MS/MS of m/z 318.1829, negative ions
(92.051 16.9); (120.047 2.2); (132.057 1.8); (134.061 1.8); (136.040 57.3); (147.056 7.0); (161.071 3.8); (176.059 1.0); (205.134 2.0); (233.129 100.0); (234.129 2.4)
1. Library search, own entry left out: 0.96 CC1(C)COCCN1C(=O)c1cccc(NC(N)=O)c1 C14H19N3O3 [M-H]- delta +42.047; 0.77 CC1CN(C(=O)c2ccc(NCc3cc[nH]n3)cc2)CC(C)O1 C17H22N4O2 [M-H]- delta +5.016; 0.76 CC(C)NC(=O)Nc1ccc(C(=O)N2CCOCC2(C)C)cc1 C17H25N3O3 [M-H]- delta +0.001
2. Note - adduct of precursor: [M-H]-
3. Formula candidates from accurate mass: C17H25N3O3 (+1.8 ppm), C10H22FN9O2 (+6.7 ppm), C15H24F3N3O (+9.5 ppm); 16 CHNOPSFCl formulas within 10 ppm
4. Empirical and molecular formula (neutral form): C17H25N3O3
5. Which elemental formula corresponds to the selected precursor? C17H24N3O3-
6. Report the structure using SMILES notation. CC(C)NC(=O)Nc1cccc(C(=O)N2CCOCC2(C)C)c1
7. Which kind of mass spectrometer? Bruker timsTOF Pro 2
8. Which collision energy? 40 eV
9. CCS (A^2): 183.7
